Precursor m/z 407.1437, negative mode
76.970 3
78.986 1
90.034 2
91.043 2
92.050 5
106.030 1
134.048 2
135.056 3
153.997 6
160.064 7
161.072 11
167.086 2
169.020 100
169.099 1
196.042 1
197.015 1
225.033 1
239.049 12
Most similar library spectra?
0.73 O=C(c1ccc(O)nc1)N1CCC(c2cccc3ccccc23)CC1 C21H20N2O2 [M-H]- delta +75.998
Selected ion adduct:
[M-H]-
Which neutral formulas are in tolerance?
C23H24N2O3S (+0.5 ppm), C11H25FN4O11 (+1.4 ppm), C19H23F2N4O2P (-4.1 ppm); 168 CHNOPSFCl formulas within 10 ppm
Assigned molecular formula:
C23H24N2O3S
Which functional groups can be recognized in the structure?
amide; aniline nitrogen; sulfonamide; benzene ring
Translate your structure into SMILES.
c1ccccc1C(c1ccccc1)C(C)NC(=O)c1ccc(NS(C)(=O)=O)cc1
Instrument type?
Bruker timsTOF Pro 2
Collision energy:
60 eV
Collision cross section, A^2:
211.8
